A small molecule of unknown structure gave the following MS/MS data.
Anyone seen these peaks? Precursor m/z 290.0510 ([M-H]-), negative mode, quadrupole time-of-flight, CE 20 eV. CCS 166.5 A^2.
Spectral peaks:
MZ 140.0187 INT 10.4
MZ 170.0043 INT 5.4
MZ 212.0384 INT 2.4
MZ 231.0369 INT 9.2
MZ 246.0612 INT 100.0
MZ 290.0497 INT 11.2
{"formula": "C11H14FNO5S", "smiles": "C(CF)N(C)S(=O)(=O)c1ccc(C(=O)O)cc1OC", "name": "4-[(2-fluoroethyl)(methyl)sulfamoyl]-3-methoxybenzoic acid"}
